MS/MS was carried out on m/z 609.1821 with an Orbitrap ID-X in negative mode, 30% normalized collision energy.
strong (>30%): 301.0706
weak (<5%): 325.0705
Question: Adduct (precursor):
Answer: [M-H]-
Question: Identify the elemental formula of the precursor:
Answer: C28H33O15-
Question: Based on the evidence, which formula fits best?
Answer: C28H34O15
Question: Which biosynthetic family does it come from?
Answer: Shikimates and Phenylpropanoids / Flavonoids / Flavanones
Question: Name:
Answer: hesperidin
Question: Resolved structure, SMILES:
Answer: COc1ccc(C2CC(=O)c3c(O)cc(OC4OC(COC5OC(C)C(O)C(O)C5O)C(O)C(O)C4O)cc3O2)cc1O
Question: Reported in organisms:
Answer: Citrus reticulata, Citrus deliciosa and others
